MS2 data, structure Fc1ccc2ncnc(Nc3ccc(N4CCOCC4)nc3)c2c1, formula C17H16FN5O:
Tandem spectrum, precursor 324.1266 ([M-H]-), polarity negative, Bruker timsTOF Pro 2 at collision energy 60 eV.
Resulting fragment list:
- DOMINANT (over 30%): 237.059 [C13H6FN4-]; 266.086 [C14H9FN5-]; 278.085 [C15H9FN5-]
- INTERMEDIATE (5 to 30%): 186.047; 210.048; 217.052 [C13H5N4-]; 219.067 [C13H7N4-]; 239.074 [C13H8FN4-]; 251.074 [C14H8FN4-]; 252.071 [C13H7FN5-]; 258.079 [C15H8N5-]; 264.069 [C14H7FN5-]
Ion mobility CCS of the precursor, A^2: 180.6
